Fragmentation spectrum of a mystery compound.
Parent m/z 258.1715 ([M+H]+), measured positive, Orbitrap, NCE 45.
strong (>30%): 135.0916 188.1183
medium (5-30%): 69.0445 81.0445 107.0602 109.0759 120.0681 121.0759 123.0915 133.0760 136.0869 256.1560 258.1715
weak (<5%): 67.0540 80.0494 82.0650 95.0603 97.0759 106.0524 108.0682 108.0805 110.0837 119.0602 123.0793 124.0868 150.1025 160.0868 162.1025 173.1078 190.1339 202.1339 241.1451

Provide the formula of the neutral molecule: C14H19N5
Suggested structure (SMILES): n1c(C)cnc(C)c1N1CCC(c2ncc[nH]2)CC1
